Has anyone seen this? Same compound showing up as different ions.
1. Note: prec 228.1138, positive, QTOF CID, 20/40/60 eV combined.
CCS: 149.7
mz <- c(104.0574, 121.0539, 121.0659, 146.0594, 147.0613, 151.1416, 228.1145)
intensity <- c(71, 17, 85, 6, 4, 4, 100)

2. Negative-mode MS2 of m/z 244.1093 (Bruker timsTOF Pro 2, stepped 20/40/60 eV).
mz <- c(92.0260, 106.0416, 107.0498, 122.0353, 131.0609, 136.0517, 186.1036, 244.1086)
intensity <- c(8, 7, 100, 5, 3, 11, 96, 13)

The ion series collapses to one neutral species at 245.1171 from 228.1138 as [M+H-H2O]+; 245.1166 from 244.1093 as [M-H]-.
1. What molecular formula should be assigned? C13H15N3O2
2. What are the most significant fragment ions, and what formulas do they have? from the [M-H]- precursor, 186.1036 C11H12N3-, 136.0517 C6H6N3O-, 107.0498 C7H7O-, 106.0416 C5H4N3-, 92.0260 C4H2N3-
3. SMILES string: Cc1cccc(OCC(=O)Nc2cc(C)n[nH]2)c1
4. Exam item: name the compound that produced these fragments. N-(3-methyl-1H-pyrazol-5-yl)-2-(3-methylphenoxy)acetamide
